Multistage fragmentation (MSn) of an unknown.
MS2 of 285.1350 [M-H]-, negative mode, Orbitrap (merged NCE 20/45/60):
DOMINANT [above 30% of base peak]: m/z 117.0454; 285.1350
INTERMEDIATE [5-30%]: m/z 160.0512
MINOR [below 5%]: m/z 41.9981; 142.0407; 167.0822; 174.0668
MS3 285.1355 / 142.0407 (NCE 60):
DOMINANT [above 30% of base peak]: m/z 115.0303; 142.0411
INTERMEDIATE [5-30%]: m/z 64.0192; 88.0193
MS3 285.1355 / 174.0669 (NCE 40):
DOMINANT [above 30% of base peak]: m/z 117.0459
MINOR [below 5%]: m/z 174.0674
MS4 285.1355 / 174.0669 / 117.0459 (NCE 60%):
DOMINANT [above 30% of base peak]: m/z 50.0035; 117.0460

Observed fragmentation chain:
C15H17N4O2-, minus C7H13NO2 gives C8H4N3-
C15H17N4O2-, minus C6H9NO gives C9H8N3O-, minus C2H3NO gives C7H5N2-
{"formula": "C15H18N4O2", "smiles": "CNC(=O)C1CCCC1NC(=O)c1ccc2[nH]ccc2n1"}
